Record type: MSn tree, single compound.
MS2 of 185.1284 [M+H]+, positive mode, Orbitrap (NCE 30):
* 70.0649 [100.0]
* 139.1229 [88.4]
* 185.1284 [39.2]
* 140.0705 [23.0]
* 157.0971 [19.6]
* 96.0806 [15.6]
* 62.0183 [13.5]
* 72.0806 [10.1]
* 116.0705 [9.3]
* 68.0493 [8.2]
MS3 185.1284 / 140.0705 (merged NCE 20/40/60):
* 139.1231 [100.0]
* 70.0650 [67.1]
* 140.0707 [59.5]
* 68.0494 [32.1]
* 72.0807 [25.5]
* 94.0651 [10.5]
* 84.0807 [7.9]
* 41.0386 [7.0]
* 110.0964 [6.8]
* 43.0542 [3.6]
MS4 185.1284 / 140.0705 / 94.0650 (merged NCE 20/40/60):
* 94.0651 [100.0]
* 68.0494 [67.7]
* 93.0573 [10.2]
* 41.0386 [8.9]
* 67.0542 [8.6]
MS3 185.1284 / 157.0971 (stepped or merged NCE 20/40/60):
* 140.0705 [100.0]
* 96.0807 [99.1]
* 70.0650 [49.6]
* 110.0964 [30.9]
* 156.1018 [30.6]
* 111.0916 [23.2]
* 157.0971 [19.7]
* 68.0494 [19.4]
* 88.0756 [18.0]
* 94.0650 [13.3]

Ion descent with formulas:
C9H17N2O2+, minus C2H7N gives C7H10NO2+, minus CH2O2 gives C6H8N+
C9H17N2O2+, minus C2H4 gives C7H13N2O2+
FORMULA	C9H16N2O2
SMILES	O=C(O)C1CCCN1C1CCNC1
NAME	1-(pyrrolidin-3-yl)pyrrolidine-2-carboxylic acid
